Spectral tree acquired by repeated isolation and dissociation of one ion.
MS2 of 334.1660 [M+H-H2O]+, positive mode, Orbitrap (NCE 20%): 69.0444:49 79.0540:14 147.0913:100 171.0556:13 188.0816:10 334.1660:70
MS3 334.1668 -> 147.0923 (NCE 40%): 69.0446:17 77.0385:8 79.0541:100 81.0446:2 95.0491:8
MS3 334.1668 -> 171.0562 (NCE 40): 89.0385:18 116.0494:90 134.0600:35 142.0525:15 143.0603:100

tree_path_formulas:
C19H20N5O+ -(C10H9N3O)-> C9H11N2+
C19H20N5O+ -(C9H13N3)-> C10H7N2O+
Formula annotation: C19H21N5O2
Any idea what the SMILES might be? O=C(NC1CC(Cn2cccn2)CC1O)c1cccc(-c2ccn[nH]2)c1
